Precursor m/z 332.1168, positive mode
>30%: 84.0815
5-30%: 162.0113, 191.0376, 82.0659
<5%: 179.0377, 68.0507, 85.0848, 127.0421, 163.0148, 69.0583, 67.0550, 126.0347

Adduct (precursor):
[M+H]+
Possible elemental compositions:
C10H18ClN9S (+0.3 ppm), C12H21ClF3N3S (-0.5 ppm), C17H18ClN3O2 (+2.3 ppm), C16H23Cl2NO2 (-3.2 ppm), C23H13N3 (-4.3 ppm); 60 CHNOPSFCl formulas within 10 ppm
Q: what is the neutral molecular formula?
C17H18ClN3O2
Determine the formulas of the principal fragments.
191.0376 C10H8ClN2+, 162.0113 C9H5ClN+, 84.0815 C5H10N+
Suggested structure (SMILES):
CC(=O)N1CCC(C)(C(=O)Nc2cc(Cl)c3ccccc3n2)C1
Instrument:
Bruker timsTOF Pro 2
Energy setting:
60 eV
CCS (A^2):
173.8
